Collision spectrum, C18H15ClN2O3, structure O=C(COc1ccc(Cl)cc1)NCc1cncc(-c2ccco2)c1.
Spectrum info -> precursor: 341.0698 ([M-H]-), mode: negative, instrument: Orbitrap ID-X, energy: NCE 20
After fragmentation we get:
Minor (up to 5%): 144.045 [C9H6NO-]	311.058
Intermediate (5 to 30%): 126.011	214.050 [C12H8NO3-]	341.069 [C18H14ClN2O3-]
Dominant (over 30%): 59.013 [C2H3O2-]	126.995 [C6H4ClO-]	283.063
